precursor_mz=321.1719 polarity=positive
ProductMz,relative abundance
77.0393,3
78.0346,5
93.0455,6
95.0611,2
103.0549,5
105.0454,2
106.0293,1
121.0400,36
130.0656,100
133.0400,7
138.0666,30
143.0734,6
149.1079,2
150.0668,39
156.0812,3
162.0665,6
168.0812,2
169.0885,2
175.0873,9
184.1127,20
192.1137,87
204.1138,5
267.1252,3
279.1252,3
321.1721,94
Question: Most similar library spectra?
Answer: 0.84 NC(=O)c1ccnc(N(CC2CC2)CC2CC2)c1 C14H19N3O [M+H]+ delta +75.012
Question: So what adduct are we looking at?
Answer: [M+H]+
Question: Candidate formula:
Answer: C19H20N4O
Question: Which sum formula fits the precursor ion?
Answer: C19H21N4O+
Question: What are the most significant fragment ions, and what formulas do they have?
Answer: 192.1137 C10H14N3O+; 175.0873 C10H11N2O+; 150.0668 C7H8N3O+; 138.0666 C6H8N3O+; 133.0400 C7H5N2O+; 130.0656 C9H8N+; 121.0400 C6H5N2O+; 93.0455 C5H5N2+
Question: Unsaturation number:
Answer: 12
Question: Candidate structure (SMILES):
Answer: O=C(NCc1cc2ccccc2[nH]1)c1ccc(NCC2CC2)nc1
Question: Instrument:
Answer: Bruker timsTOF Pro 2
Question: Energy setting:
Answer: stepped 20/40/60 eV
Question: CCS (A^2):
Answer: 192.3
